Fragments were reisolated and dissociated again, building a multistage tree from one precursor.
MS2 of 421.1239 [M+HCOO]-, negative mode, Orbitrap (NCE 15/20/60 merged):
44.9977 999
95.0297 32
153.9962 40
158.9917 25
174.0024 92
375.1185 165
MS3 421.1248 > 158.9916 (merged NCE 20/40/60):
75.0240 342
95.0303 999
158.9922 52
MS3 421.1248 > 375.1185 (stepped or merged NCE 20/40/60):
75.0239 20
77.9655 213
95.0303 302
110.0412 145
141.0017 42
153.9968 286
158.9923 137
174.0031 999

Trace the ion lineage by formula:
C20H22FN2O5S- -(CH2O2)-> C19H20FN2O3S-
Formula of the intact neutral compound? C19H21FN2O3S
What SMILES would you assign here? O=C(NCc1ccccc1)C1CCN(S(=O)(=O)c2ccccc2F)CC1
